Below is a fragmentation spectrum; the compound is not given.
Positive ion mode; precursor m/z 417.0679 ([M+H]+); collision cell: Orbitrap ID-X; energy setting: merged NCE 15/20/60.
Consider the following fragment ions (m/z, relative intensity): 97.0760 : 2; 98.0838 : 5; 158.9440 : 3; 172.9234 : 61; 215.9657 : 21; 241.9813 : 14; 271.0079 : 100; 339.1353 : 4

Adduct [M+H]+ -> M = 417.0679 - 1.0073 = 416.0606 Da
The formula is C17H17BrN6O2 (+2.4 ppm, RDBE 12).
How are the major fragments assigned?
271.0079 C10H12BrN2O2+, loss of C7H6N4
241.9813 C9H9BrNO2+, loss of C8H9N5
215.9657 C7H7BrNO2+, loss of C10H11N5
172.9234 C5H2BrO2+, loss of C12H16N6
98.0838 C5H10N2+, loss of C12H8BrN4O2
Annotation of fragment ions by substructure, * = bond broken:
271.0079 *CN1CCN(C(=O)c2ccc(Br)o2)CC1
241.9813 *CCN(CC*)C(=O)c1ccc(Br)o1
172.9234 *C(=O)c1ccc(Br)o1
98.0838 *CN1CCN(*)CC1
Result: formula C17H17BrN6O2, SMILES O=C(c1ccc(Br)o1)N1CCN(Cc2nnnn2-c2ccccc2)CC1
